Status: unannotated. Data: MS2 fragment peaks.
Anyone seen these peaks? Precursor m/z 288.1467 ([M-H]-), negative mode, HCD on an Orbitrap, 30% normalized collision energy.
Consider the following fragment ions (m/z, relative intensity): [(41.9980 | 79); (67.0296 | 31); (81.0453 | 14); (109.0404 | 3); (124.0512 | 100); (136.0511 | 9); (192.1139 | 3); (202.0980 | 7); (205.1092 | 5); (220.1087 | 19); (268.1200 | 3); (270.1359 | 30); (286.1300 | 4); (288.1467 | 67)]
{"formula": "C14H19N5O2", "smiles": "C(C1CC(O)C(Nc2nc(C)cc(=O)[nH]2)C1)n1cccn1"}
